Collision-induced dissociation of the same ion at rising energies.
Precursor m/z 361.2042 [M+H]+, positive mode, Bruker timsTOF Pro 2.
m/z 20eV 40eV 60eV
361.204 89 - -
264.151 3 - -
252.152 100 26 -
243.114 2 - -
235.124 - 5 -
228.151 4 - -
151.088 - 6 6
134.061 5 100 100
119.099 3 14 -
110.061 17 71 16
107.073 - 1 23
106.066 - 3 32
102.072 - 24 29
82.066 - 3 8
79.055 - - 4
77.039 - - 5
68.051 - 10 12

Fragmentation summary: 252.152 C13H19FN3O+, 119.099 C5H12FN2+, 102.072 C5H9FN+, 68.051 C4H6N+. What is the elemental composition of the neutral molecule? C19H25FN4O2. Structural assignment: Cc1ccc(CC(=O)NCC2CC(F)CN2Cc2c(C)noc2C)cn1.
